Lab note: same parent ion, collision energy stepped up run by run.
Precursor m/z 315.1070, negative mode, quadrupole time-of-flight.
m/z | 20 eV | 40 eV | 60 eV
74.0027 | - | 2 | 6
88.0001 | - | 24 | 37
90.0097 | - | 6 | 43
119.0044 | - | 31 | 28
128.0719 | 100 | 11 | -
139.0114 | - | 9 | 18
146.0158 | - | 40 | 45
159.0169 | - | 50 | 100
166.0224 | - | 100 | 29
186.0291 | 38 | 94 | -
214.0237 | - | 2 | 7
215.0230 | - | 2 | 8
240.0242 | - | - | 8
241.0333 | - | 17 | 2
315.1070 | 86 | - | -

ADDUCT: [M-H]-
FORMULA: C13H15F3N4O2
SMILES: c12cnccn1c(C(F)(F)F)nc2C(=O)NC(CO)C(C)C
